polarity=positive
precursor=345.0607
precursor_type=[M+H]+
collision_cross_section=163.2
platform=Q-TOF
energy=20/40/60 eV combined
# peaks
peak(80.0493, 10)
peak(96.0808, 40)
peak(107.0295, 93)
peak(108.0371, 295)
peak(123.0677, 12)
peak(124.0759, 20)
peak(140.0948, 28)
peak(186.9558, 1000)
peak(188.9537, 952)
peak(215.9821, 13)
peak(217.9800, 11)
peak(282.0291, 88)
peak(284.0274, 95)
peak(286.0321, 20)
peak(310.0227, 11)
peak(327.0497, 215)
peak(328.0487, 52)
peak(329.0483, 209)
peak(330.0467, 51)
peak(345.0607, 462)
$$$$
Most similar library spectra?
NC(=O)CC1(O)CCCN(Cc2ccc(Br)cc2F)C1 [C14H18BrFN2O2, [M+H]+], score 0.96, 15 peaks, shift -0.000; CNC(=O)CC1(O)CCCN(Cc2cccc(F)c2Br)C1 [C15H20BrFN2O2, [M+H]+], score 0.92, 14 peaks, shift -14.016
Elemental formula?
C14H18BrFN2O2
Top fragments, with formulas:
327.0497 C14H17BrFN2O+, 186.9558 C7H5BrF+, 108.0371 C7H5F+
Name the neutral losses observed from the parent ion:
H2O (water) to 327.0497
Can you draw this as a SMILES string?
NC(=O)CC1(O)CCCN(Cc2ccc(F)cc2Br)C1
Annotated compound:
2-{1-[(2-bromo-4-fluorophenyl)methyl]-3-hydroxypiperidin-3-yl}acetamide
